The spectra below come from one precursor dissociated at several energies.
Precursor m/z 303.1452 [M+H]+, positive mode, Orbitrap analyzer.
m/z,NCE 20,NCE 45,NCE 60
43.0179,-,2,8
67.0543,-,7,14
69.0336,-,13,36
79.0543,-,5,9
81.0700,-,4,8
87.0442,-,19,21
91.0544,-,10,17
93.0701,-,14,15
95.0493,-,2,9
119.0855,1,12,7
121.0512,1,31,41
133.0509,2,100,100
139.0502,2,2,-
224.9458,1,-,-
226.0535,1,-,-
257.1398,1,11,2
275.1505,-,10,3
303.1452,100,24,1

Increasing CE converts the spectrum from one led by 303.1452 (C15H19N4O3+) to one led by 133.0509 (C6H5N4+).
{"fragments": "275.1505 C14H19N4O2+, 257.1398 C14H17N4O+, 133.0509 C6H5N4+, 121.0512 C5H5N4+, 119.0855 C9H11+, 93.0701 C7H9+, 91.0544 C7H7+, 87.0442 C4H7O2+", "formula": "C15H18N4O3", "smiles": "N#Cc1cncnc1N1CCC(C2CCC(C(=O)O)O2)CC1", "name": "(2R,5S)-5-[1-(5-cyanopyrimidin-4-yl)piperidin-4-yl]oxolane-2-carboxylic acid"}
